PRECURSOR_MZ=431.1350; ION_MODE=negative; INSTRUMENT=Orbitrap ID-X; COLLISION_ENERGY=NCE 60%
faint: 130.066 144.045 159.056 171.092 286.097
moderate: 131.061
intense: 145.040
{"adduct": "[M-H]-", "fragments": "171.092 C11H11N2-; 145.040 C8H5N2O-; 131.061 C8H7N2-", "formula": "C23H20N4O5", "rdbe": "16", "class": "Amino acids, peptides, and analogues", "groups": "lactone, lactam, benzene ring, pyrimidine", "smiles": "c1ccc2c(c1)N1C(=O)C(C)(C)N(O)C1C21CC(n2cnc3ccccc3c2=O)C(=O)O1", "name": "Tryptoquivaline G", "main_family": "Trichocomaceae"}
